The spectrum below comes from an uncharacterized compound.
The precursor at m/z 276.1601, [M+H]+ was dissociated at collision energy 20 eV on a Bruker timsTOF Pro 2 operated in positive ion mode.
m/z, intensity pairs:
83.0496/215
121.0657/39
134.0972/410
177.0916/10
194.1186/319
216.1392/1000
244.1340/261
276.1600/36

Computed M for [M+H]+: 276.1601 - 1.0073 = 275.1528
Tolerance 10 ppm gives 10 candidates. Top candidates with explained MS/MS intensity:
C16H21NO3 +2.5 ppm, 100%
C11H22ClN5O +5.6 ppm, 80%
C10H22N5O2P +6.2 ppm, 100%
C9H18FN7O2 +8.1 ppm, 100%
Equal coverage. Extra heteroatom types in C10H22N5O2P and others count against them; C16H21NO3 stands (+2.5 ppm, RDBE 7).
Taking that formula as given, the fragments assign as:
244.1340 C15H18NO2+, loss of methanol (CH4O)
216.1392 C14H18NO+, loss of C2H4O2
194.1186 C11H16NO2+, loss of C5H6O
134.0972 C9H12N+, loss of C7H10O3
121.0657 C8H9O+, loss of C8H13NO2
83.0496 C5H7O+, loss of C11H15NO2
Rough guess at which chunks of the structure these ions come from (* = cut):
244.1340 *C(=O)C(C)(CNC(=O)C1CC1C)c1ccccc1
216.1392 *C(C)(CNC(=O)C1CC1C)c1ccccc1
194.1186 *NCC(C)(C(=O)OC)c1ccccc1
134.0972 *NCC(*)(C)c1ccccc1
Our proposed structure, COC(=O)C(C)(CNC(=O)C1CC1C)c1ccccc1, matches the formula C16H21NO3.
Isomeric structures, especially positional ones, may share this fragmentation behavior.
